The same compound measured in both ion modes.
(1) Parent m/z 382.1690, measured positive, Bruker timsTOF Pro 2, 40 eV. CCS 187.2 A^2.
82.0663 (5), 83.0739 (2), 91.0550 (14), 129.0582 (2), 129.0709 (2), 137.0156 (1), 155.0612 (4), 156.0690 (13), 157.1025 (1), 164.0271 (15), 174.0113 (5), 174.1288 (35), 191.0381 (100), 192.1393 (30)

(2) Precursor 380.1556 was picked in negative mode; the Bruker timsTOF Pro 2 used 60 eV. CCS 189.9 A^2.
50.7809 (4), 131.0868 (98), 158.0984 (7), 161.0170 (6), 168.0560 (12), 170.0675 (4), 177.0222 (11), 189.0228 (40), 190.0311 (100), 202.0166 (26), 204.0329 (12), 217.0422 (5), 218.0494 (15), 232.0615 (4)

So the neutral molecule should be 381.1617 from 382.1690 as [M+H]+; 381.1629 from 380.1556 as [M-H]-.
{"formula": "C22H24ClN3O", "fragments": "from the [M-H]- precursor, 218.0494 C11H9ClN3-, 202.0166 C10H5ClN3-, 189.0228 C10H6ClN2-, 168.0560 C10H6N3-, 131.0868 C10H11-", "name": "(1-{[3-(3-chlorophenyl)-1H-pyrazol-4-yl]methyl}-3-phenylpiperidin-3-yl)methanol", "smiles": "OCC1(c2ccccc2)CCCN(Cc2c[nH]nc2-c2cccc(Cl)c2)C1"}
